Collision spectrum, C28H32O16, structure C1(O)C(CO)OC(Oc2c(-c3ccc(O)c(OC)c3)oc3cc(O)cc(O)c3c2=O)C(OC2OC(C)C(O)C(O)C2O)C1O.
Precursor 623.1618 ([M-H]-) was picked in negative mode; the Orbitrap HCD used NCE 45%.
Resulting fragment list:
High [over 30%]: 299.0174 314.0410. Mid [5 to 30%]: 243.0283 271.0230 285.0384 286.0466 300.0253 315.0487. Low [up to 5%]: 151.0032 255.0281 257.0441.
